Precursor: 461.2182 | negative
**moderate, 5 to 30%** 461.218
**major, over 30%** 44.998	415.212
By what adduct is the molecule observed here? [M+HCOO]-
Best-fit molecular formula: C24H32O6
Write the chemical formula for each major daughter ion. 415.212 C24H31O6-
Output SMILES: CC12CCC(O)CC1CCC1C2C(=O)C(O)C2(C)C(c3ccc(=O)oc3)CCC12O
Taxonomic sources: Bufo gargarizans, Bufo bufo
MS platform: Orbitrap ID-X
Energy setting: NCE 15
